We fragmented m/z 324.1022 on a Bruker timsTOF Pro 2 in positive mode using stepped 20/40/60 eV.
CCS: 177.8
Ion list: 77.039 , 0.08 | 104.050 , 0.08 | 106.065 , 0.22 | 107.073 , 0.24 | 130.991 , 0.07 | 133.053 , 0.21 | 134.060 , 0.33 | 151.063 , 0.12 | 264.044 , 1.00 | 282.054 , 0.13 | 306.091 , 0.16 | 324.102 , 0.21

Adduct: [M+H]+. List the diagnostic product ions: 77.039 = phenyl. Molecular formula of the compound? C14H17N3O4S. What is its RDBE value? 8. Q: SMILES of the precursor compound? Cc1cc(NS(=O)(=O)c2cnn(C(C)C)c2)ccc1C(=O)O.
